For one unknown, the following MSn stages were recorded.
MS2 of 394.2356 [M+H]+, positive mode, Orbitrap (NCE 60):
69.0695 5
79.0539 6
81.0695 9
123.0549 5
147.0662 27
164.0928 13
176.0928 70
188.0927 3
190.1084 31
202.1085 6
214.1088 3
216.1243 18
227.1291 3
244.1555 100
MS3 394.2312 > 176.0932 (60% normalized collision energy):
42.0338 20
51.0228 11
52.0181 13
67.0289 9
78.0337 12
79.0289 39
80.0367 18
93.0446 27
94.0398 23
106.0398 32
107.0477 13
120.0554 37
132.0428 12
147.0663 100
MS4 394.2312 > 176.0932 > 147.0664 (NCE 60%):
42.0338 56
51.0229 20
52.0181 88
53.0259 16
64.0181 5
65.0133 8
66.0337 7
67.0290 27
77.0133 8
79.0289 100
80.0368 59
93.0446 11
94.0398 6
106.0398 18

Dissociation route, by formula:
C21H28N7O+ -(C13H18N2O)-> C8H10N5+ -(CH3N)-> C7H7N4+
{"formula": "C21H27N7O", "smiles": "Cc1nc(N2CCC(COc3cc(C4CCC4)ncn3)CC2)c2cnn(C)c2n1"}
